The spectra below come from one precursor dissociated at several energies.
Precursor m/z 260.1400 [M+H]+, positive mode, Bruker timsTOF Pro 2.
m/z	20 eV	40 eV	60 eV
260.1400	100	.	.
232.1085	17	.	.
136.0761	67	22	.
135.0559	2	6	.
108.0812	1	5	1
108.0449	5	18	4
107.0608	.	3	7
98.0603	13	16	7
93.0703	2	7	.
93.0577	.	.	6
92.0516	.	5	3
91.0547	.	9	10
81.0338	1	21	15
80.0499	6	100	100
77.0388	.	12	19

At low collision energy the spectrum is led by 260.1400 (C14H18N3O2+); at high energy, 80.0499 (C5H6N+) takes over.
Formula	C14H17N3O2
Smiles	CCOc1cccc(Cn2cnc(CC)cc2=O)n1
